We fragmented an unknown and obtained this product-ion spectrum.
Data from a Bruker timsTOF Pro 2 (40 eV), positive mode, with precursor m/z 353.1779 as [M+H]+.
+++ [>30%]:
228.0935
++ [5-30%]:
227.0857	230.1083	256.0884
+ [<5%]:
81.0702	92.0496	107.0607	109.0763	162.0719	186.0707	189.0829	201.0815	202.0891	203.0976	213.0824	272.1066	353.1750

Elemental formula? C20H21FN4O
Give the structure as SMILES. C1C=CCCC1NC(=O)N1CCc2nnc(-c3ccc(F)cc3)cc2C1
